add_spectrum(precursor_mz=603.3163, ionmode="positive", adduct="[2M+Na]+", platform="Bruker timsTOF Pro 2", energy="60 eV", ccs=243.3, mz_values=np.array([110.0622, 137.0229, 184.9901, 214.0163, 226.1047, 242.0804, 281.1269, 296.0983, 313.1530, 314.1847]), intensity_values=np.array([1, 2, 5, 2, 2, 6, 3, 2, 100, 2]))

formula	C16H22N2O3
smiles	COCc1ccccc1NC(=O)C1CC(=O)N(C(C)C)C1
